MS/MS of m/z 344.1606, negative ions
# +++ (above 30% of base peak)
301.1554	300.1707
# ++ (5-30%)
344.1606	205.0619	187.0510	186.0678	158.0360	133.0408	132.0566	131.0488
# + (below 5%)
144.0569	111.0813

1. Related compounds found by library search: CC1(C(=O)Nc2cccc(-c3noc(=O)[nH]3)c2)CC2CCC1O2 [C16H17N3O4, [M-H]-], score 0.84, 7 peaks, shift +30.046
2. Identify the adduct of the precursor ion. [M-H]-
3. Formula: C18H23N3O4
4. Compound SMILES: CC1CCCC(OC(C)C(=O)Nc2cccc(-c3noc(=O)[nH]3)c2)C1
5. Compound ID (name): 2-[(3-methylcyclohexyl)oxy]-N-[3-(5-oxo-4,5-dihydro-1,2,4-oxadiazol-3-yl)phenyl]propanamide
6. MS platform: Bruker timsTOF Pro 2
7. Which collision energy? 40 eV
8. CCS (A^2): 195.4
